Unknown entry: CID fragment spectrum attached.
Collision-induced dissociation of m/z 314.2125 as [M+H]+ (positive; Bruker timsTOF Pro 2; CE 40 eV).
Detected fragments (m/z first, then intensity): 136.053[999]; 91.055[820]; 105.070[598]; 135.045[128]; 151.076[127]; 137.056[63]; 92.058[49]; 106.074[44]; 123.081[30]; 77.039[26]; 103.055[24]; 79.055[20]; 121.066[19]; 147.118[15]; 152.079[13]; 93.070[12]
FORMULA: C20H27NO2
GROUPS: methoxy; secondary amine; benzene ring
SMILES: c1(OC)c(CNC(c2ccccc2)C(C)(C)C)cccc1OC
